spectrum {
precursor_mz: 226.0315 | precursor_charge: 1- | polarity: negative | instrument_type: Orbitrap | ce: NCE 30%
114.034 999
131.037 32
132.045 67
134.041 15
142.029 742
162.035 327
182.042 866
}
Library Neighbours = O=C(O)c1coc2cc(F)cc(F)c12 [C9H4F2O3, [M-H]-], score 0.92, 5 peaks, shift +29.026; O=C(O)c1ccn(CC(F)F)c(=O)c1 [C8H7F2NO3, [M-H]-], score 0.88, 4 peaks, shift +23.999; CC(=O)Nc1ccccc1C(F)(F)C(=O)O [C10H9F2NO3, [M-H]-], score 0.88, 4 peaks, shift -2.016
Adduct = [M-H]-
Formula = C10H7F2NO3
Neutral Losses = CO2 (carbon dioxide) to 182.042
Rdbe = 7
Name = 4-(difluoromethoxy)-1H-indole-2-carboxylic Acid
Smiles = O=C(O)c1cc2c(OC(F)F)cccc2[nH]1
